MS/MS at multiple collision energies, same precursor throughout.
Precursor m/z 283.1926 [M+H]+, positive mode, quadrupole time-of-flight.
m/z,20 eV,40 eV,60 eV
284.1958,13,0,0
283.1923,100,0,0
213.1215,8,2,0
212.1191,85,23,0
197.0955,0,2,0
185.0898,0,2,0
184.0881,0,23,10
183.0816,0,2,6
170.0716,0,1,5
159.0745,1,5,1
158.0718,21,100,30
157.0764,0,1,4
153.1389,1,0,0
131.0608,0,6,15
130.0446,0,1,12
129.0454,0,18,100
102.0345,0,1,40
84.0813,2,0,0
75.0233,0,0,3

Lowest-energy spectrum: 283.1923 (C17H23N4+) on top. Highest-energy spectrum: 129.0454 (C8H5N2+) on top.
1. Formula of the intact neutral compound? C17H22N4
2. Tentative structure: c12ccccc1nc(N1CCC(N3CCCC3)CC1)cn2
3. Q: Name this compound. 2-[4-(pyrrolidin-1-yl)piperidin-1-yl]quinoxaline
